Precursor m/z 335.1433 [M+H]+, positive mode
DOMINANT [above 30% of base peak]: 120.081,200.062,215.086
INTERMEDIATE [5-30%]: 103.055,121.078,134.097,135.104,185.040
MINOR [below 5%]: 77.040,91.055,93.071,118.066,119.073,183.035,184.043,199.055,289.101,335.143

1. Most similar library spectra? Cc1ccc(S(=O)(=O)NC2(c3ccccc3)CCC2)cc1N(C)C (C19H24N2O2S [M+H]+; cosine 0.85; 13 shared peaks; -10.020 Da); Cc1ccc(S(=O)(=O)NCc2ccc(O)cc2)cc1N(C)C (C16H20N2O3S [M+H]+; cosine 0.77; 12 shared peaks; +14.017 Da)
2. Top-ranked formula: C17H22N2O3S
3. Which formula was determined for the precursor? C17H23N2O3S+
4. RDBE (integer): 8
5. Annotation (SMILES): c1(S(=O)(=O)NC(CO)c2ccccc2)ccc(C)c(N(C)C)c1
6. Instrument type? Bruker timsTOF Pro 2
7. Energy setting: 40 eV
8. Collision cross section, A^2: 179.8
